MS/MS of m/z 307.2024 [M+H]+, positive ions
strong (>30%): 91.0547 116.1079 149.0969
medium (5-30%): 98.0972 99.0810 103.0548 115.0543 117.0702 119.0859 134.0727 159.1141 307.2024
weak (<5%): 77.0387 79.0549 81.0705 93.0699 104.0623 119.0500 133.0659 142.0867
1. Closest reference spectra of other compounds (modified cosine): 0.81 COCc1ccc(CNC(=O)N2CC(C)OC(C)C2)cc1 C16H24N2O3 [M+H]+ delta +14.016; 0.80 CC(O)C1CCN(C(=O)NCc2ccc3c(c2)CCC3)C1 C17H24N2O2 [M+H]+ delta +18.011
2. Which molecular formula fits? C17H26N2O3
3. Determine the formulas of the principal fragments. 149.0969 C10H13O+; 119.0859 C9H11+; 117.0702 C9H9+; 116.1079 C6H14NO+; 91.0547 C7H7+
4. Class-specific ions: 91.0547 = benzyl/tropylium; 77.0387 = phenyl
5. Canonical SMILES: COc1ccc(C)cc1C(C)NC(=O)N1CCCC1(C)CO
6. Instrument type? Bruker timsTOF Pro 2
7. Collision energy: 20/40/60 eV combined
8. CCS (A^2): 177.3
